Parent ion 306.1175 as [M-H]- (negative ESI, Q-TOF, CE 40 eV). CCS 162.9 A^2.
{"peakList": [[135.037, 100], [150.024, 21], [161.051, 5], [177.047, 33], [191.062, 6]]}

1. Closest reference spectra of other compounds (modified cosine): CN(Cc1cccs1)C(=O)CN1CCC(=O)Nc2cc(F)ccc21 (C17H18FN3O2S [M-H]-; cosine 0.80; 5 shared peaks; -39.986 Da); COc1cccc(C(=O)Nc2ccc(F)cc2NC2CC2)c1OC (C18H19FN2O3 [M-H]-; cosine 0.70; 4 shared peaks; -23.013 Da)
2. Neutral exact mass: 307.1245
3. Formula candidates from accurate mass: C14H15F2N5O (+1.0 ppm), C10H22N5O2PS (+5.2 ppm), C8H20ClF2N5O3 (+8.1 ppm), C10H21ClF3N3O2 (-8.7 ppm), C11H19F2N5OS (-10.0 ppm); 32 CHNOPSFCl formulas within 10 ppm
4. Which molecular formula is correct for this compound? C14H15F2N5O
5. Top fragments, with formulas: 191.062 C10H8FN2O-, 177.047 C9H6FN2O-, 161.051 C9H6FN2-, 135.037 C7H4FN2-
6. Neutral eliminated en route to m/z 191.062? C4H6FN3
7. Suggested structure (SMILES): O=C1CCN(Cc2ncnn2CCF)c2ccc(F)cc2N1
8. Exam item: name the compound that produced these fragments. 8-fluoro-5-{[1-(2-fluoroethyl)-1H-1,2,4-triazol-5-yl]methyl}-2,3,4,5-tetrahydro-1H-1,5-benzodiazepin-2-one
